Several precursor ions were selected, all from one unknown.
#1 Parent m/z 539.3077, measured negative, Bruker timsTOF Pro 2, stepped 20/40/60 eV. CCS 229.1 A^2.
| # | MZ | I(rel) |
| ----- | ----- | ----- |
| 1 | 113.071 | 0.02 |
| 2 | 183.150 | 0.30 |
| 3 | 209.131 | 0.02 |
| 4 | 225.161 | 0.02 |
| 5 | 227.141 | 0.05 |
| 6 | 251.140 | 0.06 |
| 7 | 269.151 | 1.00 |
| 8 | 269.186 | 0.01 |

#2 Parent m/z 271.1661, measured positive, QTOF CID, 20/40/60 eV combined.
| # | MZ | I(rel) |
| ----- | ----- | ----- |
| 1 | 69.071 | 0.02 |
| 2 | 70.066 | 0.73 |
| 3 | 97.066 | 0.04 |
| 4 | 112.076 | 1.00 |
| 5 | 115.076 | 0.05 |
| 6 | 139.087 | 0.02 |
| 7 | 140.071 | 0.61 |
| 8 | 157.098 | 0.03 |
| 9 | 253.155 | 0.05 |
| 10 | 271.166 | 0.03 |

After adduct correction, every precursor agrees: 270.1575 from 539.3077 as [2M-H]-; 270.1588 from 271.1661 as [M+H]+.
{"formula": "C13H22N2O4", "fragments": "from the [2M-H]- precursor, 269.151 C13H21N2O4-; 251.140 C13H19N2O3-; 227.141 C11H19N2O3-; 183.150 C10H19N2O-", "smiles": "CC(=O)N1CCCC1C(=O)NC(C)(C)CCC(=O)O", "name": "4-[(1-acetylpyrrolidin-2-yl)formamido]-4-methylpentanoic acid"}
